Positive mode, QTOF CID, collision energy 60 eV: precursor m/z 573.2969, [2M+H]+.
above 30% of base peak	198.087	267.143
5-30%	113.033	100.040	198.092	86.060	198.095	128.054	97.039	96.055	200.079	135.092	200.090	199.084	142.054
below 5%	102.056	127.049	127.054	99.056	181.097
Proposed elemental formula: C12H19FN4O3
Fragment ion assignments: 198.087 C8H12N3O3+, 135.092 C5H12FN2O+, 127.049 C5H7N2O2+, 113.033 C4H5N2O2+, 102.056 C4H8NO2+, 100.040 C4H6NO2+, 97.039 C4H5N2O+, 86.060 C4H8NO+
Give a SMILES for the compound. O=C(COCc1nc(C)no1)N1CCNCC(C)(F)C1
